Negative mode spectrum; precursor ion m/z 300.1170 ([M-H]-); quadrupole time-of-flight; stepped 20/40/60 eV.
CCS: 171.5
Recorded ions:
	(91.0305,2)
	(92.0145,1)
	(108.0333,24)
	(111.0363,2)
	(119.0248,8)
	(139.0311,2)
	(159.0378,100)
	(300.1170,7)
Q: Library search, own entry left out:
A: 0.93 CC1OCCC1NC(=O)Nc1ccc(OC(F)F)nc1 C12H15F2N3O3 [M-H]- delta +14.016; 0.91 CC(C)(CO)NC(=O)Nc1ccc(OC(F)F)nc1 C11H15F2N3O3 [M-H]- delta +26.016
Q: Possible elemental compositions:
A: C15H21ClFNO2 (-0.7 ppm), C13H17F2N3O3 (+1.6 ppm), C14H24NO2PS (-7.5 ppm); 31 CHNOPSFCl formulas within 10 ppm
Q: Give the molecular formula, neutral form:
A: C13H17F2N3O3
Q: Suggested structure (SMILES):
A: CCC1OCCC1NC(=O)Nc1ccc(OC(F)F)nc1
